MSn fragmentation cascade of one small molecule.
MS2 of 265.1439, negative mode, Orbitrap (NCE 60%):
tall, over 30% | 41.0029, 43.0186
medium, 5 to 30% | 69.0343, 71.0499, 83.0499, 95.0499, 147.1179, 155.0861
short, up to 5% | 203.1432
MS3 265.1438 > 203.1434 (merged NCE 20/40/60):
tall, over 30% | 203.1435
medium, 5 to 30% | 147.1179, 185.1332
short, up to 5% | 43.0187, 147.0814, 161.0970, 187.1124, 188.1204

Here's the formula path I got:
C15H21O4- -(CH2O3)-> C14H19O-
ADDUCT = [M-H]-
FORMULA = C15H22O4
SMILES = C=C(C(=O)O)C1CC2(C)C(O)CCC23OC1CC3C
